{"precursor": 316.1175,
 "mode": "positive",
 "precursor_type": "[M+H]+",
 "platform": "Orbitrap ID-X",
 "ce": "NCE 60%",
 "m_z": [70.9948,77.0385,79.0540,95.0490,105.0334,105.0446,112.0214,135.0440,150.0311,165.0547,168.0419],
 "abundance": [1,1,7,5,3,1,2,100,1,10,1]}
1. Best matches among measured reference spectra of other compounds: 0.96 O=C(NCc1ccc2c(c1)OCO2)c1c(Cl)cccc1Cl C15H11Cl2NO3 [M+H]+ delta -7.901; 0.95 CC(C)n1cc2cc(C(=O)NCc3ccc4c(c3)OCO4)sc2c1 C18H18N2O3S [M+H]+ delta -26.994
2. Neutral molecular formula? C17H17NO5
3. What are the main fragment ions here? 165.0547 C9H9O3+, 135.0440 C8H7O2+, 95.0490 C6H7O+, 79.0540 C6H7+
4. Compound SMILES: COc1cccc(OC)c1C(=O)NCc1ccc2c(c1)OCO2
